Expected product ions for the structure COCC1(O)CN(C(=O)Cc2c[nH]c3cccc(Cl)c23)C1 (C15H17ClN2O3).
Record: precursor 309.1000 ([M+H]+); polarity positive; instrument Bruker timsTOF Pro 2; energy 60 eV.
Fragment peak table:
[164.027=1.00 C9H7ClN+|129.057=0.31 C9H7N+|128.050=0.43 C9H6N+|102.046=0.11|101.039=0.15 C8H5+|77.039=0.04 C6H5+|71.049=0.04 C4H7O+]
Collision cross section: 167.2
